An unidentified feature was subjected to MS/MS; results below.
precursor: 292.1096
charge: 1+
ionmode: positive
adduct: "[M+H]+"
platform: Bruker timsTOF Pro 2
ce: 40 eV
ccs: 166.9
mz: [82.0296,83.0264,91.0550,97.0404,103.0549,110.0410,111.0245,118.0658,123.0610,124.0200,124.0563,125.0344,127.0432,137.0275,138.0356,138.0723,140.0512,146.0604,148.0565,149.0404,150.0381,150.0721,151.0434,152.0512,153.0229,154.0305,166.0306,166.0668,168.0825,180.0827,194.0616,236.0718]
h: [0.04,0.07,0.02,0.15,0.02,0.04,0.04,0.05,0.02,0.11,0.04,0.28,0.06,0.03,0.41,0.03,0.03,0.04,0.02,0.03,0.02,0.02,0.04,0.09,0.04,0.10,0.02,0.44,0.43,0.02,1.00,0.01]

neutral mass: 291.1019
formula: C14H14FN3O3
rdbe: 9
groups: amide, benzene ring, aryl fluoride
smiles: Cc1nnc(CC(=O)N2CC(C)Oc3c(F)cccc32)o1
